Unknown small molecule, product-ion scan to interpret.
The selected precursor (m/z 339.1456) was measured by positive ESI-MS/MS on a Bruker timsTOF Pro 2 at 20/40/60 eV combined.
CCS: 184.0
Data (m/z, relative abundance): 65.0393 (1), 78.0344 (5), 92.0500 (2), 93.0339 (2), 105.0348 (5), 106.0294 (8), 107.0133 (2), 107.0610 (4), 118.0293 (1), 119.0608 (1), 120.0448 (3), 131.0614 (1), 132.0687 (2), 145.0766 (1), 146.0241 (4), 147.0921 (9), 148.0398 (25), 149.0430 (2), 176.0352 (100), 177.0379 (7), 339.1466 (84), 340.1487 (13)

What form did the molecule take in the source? [M+H]+
Key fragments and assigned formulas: 176.0352 C9H6NO3+, 148.0398 C8H6NO2+, 147.0921 C9H11N2+
Which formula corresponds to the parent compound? C18H18N4O3
What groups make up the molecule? amide; lactam; benzene ring; pyridine; pyrrolidine
SMILES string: O=C1COc2c(cccc2C(=O)NC2CCN(c3ccccn3)C2)N1
